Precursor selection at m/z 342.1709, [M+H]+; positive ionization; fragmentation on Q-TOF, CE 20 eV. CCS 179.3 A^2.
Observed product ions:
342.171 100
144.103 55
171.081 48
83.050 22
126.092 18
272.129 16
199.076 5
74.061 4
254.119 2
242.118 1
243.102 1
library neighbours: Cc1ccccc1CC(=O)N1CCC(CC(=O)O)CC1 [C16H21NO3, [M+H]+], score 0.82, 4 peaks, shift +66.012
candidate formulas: C20H23NO4 (+2.7 ppm), C15H29F2NOS2 (-6.6 ppm), C17H25ClFN3O (-10.0 ppm); 41 CHNOPSFCl formulas within 10 ppm
formula: C20H23NO4
groups: amide, methoxy, benzene ring, morpholine
smiles: COc1ccc2cccc(CC(=O)N3CCOC4(CCOC4)C3)c2c1
